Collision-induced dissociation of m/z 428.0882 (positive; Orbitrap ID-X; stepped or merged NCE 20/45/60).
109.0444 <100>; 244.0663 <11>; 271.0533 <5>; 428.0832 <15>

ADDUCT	[M+H]+
NEUTRAL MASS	427.0802
FORMULA	C21H15F2N3O3S
FRAGMENTS	109.0444 C7H6F+
DIAGNOSTIC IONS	109.0444 = fluorobenzyl
NAME	2-[3-(4-FLUOROPHENYL)-1,2,4-OXADIAZOL-5-YL]-N-[(4-FLUOROPHENYL)METHYL]BENZENE-1-SULFONAMIDE
SMILES	O=S(=O)(NCc1ccc(F)cc1)c1ccccc1-c1nc(-c2ccc(F)cc2)no1
